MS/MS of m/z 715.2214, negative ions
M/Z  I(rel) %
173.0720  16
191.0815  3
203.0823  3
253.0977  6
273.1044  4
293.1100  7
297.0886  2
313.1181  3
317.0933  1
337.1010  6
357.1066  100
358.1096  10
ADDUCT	[2M-H]-
NEUTRAL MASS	358.1140
FORMULA	C16H17F3N2O4
FRAGMENTS	357.1066 C16H16F3N2O4-; 337.1010 C16H15F2N2O4-; 273.1044 C15H14FN2O2-; 173.0720 C10H9N2O-
SMILES	c1cc(CNC(C)=O)ccc1C(=O)N1CC(C(=O)O)C(C(F)(F)F)C1
INSTRUMENT	Bruker timsTOF Pro 2
COLLISION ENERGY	40 eV
CCS	243.7
